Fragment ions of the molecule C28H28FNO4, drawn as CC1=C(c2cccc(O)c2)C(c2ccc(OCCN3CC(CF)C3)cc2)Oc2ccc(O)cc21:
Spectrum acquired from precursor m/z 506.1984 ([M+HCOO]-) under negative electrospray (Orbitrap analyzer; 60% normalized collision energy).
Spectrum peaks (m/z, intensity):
<pre>
pico 238.0630 intens. 100.0 = C15H10O3-
pico 251.0706 intens. 34.1 = C16H11O3-
pico 285.0913 intens. 37.6 = C20H13O2-
pico 299.1067 intens. 47.5 = C21H15O2-
pico 300.1145 intens. 34.8 = C21H16O2-
pico 325.0858 intens. 33.2 = C22H13O3-
pico 343.0959 intens. 47.6 = C22H15O4-
pico 344.1040 intens. 89.7 = C22H16O4-
</pre>
